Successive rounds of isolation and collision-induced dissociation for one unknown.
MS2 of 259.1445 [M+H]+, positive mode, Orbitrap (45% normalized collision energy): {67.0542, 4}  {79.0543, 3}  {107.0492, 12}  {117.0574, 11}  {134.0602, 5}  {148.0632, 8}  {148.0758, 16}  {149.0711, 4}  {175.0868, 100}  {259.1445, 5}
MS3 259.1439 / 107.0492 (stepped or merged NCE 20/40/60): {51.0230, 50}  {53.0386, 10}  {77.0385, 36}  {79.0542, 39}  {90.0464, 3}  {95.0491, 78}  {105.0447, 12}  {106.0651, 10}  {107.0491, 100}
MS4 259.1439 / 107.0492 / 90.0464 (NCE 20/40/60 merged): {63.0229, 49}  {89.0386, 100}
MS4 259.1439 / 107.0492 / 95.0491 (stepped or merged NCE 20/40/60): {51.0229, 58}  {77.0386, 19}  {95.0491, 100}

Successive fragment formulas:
C15H19N2O2+, minus C8H12N2O gives C7H7O+, minus HO gives C7H6+
C15H19N2O2+, minus C8H12N2O gives C7H7O+, minus C gives C6H7O+
FORMULA	C15H18N2O2
SMILES	Cc1cccc2nc(N3CCOCC4(CC4)C3)oc12
